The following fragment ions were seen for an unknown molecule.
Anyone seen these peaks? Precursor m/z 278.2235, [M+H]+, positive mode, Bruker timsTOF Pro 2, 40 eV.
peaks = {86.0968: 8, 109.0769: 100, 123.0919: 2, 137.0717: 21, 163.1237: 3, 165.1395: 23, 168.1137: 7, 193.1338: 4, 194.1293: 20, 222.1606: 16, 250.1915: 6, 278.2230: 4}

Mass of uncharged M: 277.2154. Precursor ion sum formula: C16H28N3O+. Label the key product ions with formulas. 165.1395 C10H17N2+; 137.0717 C7H9N2O+; 109.0769 C6H9N2+. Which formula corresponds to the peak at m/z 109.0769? C6H9N2+. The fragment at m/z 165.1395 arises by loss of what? C6H11NO. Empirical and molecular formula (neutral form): C16H27N3O. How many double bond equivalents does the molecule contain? 5. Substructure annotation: amide; pyrazole. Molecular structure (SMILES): c1(CC(=O)N(C)C2CCC2)c(C)nn(CC(C)C)c1C.
